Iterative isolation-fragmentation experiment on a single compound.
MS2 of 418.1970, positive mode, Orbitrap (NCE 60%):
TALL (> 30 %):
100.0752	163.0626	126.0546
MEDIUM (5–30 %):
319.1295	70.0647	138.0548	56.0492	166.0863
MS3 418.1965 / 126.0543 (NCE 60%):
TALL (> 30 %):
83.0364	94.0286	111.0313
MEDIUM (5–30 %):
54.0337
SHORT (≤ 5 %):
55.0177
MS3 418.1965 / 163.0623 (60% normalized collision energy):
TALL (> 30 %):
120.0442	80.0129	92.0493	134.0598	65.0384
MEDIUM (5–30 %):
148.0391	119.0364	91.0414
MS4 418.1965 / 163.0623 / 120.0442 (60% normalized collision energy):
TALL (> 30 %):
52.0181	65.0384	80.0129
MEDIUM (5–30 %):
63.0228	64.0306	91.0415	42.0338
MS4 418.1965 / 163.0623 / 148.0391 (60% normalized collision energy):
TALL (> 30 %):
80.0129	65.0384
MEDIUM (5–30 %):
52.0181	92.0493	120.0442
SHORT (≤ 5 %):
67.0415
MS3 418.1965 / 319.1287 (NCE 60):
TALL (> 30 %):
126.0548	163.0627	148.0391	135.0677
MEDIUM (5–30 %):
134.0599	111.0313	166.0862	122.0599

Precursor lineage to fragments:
C21H28N3O6+, minus C15H20N2O4 gives C6H8NO2+
C21H28N3O6+, minus C12H19N2O4 gives C9H9NO2+, minus C2H3O gives C7H6NO+
C21H28N3O6+, minus C12H19N2O4 gives C9H9NO2+, minus CH3 gives C8H6NO2+
C21H28N3O6+, minus C5H9NO gives C16H19N2O5+
Adduct	[M+H]+
Formula	C21H27N3O6
Smiles	COc1ccc(NC(=O)Cn2cc(OC)c(=O)cc2CN2CCOCC2)cc1OC
